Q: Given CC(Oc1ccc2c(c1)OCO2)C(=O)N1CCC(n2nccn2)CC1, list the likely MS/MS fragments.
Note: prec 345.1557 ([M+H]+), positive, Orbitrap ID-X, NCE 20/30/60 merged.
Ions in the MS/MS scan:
mz = [83.0726,153.1133,82.0648,165.0546,208.1320,345.1557,84.0805,135.0439,139.0990,68.0491,207.1243,179.1292]
intensity = [100,73,70,48,39,37,30,23,22,22,20,11]
ion = ["C5H9N+","C7H13N4+","C5H8N+","C9H9O3+","","C17H21N4O4+","C5H10N+","C8H7O2+","C8H13NO+","C4H6N+","C10H15N4O+","C9H15N4+"]
